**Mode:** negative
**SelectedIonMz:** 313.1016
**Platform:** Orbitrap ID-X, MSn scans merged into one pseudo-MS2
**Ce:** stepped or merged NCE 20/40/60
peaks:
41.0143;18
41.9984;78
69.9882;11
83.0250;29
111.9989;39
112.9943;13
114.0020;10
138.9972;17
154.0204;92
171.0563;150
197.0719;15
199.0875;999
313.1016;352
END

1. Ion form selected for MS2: [M-H]-
2. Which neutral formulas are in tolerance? C17H18N2O2S (-0.1 ppm), C9H20ClFN6OS (-1.0 ppm), C15H20FO4P (+1.8 ppm), C14H16F2N2O4 (+3.4 ppm), C19H19ClO2 (+4.8 ppm); 25 CHNOPSFCl formulas within 5 ppm
3. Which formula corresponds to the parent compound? C17H18N2O2S
4. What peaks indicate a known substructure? 41.9984 = cyanate
5. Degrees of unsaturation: 10
6. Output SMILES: CC(=O)c1sc(NC(=O)c2ccc3c(c2)CCCC3)nc1C
